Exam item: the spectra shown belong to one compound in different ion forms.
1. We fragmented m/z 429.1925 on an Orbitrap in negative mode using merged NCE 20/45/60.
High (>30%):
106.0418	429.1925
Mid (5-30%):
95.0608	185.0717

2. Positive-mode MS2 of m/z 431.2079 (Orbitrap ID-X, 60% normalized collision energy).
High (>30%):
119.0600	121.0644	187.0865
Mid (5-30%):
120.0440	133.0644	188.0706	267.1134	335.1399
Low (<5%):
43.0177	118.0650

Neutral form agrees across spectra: 430.1998 from 429.1925 as [M-H]-, 430.2006 from 431.2079 as [M+H]+.
What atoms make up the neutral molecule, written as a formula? C25H26N4O3
What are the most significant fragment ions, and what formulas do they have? from the [M+H]+ precursor, 335.1399 C20H19N2O3+; 187.0865 C11H11N2O+; 133.0644 C9H9O+; 121.0644 C8H9O+; 120.0440 C7H6NO+
Predicted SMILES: Cc1cc(C)nn1Cc1nc(-c2ccc(NC(=O)Cc3ccc(OC)cc3)cc2)oc1C
